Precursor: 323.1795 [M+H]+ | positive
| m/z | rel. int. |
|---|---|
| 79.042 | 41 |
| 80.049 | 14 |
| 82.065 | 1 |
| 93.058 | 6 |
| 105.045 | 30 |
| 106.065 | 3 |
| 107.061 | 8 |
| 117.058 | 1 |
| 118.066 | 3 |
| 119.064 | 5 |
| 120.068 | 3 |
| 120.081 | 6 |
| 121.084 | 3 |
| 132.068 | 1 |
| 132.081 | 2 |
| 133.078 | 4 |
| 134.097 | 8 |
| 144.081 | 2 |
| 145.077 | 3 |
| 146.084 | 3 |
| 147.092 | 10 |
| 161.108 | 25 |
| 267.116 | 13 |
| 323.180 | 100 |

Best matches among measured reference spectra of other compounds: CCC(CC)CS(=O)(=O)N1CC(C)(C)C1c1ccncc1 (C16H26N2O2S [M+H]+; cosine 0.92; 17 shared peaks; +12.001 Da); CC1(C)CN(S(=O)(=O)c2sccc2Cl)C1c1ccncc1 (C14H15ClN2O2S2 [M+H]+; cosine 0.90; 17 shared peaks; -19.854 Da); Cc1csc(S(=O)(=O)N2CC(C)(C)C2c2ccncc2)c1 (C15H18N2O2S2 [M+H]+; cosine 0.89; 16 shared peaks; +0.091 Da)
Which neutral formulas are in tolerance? C17H26N2O2S (+2.2 ppm), C13H26N2O7 (-5.5 ppm), C12H24F2N6S (-9.0 ppm); 29 CHNOPSFCl formulas within 10 ppm
Candidate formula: C17H26N2O2S
Functional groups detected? sulfonamide; pyridine
Elucidated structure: C1(C)(C)CN(S(=O)(=O)CCC2CCCC2)C1c1ccncc1
MS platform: Bruker timsTOF Pro 2
Energy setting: 20/40/60 eV combined
Collision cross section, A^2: 187.1
